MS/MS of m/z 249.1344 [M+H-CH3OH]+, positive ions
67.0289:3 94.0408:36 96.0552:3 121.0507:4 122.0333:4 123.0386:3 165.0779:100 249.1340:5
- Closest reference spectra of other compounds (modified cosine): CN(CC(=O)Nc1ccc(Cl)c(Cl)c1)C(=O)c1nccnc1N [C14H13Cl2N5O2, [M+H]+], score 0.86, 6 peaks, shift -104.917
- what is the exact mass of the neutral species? 280.1535
- Which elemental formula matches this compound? C13H20N4O3
- Compound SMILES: COCCN(C(=O)c1nccnc1N)C1CCOC1C
- MS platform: Bruker timsTOF Pro 2
- Which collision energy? 40 eV
- Collision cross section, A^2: 151.4
